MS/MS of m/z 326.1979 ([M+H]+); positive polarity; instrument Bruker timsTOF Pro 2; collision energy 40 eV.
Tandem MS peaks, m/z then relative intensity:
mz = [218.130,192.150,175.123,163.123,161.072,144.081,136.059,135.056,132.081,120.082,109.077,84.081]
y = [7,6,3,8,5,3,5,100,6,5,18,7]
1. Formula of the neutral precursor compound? C18H23N5O
2. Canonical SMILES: Cc1cc(NC(=O)NCC2CCN(C)C2c2cccnc2)ccn1
